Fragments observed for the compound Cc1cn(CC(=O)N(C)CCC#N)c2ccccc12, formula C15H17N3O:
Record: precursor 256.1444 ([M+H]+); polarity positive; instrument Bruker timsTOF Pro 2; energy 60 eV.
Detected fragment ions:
143.0734 [100]  130.0655 [90]  144.0811 [88]  115.0546 [81]  91.0545 [46]  128.0510 [32]  129.0579 [24]  77.0391 [21]  103.0547 [20]  127.0548 [19]  142.0655 [16]  117.0579 [13]  117.0700 [12]  101.0388 [9]  102.0463 [7]  89.0388 [5]
